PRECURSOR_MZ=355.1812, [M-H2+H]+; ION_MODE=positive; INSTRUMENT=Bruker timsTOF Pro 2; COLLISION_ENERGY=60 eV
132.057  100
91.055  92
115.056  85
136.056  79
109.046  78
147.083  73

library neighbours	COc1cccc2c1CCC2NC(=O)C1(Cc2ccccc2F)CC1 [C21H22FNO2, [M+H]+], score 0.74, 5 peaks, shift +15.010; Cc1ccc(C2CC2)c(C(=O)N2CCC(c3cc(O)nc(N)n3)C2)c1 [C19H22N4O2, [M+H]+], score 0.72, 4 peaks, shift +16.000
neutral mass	356.1900
formula	C21H25FN2O2
rdbe	10
smiles	CN(C)CC(NC(=O)C1CCCc2c(O)cccc21)c1ccc(F)cc1
